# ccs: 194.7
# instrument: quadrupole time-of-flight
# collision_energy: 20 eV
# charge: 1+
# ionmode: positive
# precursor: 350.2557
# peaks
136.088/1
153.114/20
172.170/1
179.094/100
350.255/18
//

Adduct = [M+H]+
Neutral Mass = 349.2478
Formula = C18H31N5O2
Name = 3-(3-ethoxy-2,2-diethylcyclobutyl)-1-(2-{5H,6H,7H-pyrrolo[2,1-c][1,2,4]triazol-3-yl}ethyl)urea
Smiles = CCOC1CC(NC(=O)NCCc2nnc3n2CCC3)C1(CC)CC
